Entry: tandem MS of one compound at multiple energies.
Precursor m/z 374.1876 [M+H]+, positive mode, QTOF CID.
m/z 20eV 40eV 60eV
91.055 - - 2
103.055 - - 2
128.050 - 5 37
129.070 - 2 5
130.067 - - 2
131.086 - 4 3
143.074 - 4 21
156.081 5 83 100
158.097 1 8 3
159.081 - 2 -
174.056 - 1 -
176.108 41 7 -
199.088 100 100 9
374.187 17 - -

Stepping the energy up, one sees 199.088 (C12H11N2O+) lose its lead to 156.081 (C11H10N+).
Interpreted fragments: 199.088 C12H11N2O+; 176.108 C11H14NO+; 156.081 C11H10N+; 143.074 C10H9N+; 128.050 C9H6N+
Elemental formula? C23H23N3O2
Connectivity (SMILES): c1ccc2ccc(CCNC(=O)N3CCC4(C3)OCc3ccccc34)nc2c1
Name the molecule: N-[2-(quinolin-2-yl)ethyl]-3H-spiro[2-benzofuran-1,3'-pyrrolidine]-1'-carboxamide
